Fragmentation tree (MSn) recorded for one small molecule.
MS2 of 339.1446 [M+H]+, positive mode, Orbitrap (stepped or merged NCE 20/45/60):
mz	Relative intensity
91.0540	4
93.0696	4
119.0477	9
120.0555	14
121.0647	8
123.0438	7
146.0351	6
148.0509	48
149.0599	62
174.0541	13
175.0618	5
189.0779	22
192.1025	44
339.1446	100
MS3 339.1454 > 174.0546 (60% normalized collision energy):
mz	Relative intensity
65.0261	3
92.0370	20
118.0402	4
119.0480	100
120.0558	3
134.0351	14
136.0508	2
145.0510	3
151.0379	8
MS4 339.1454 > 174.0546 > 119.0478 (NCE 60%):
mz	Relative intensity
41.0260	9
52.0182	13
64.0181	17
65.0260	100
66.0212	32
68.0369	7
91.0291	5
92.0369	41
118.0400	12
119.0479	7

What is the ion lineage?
C18H19N4O3+ -(C8H11N3O)-> C10H8NO2+
Q: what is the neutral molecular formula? C18H18N4O3. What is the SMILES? CCN(Cc1ccc2c(c1)OCCO2)C(=O)c1cnc2nc[nH]c2c1.
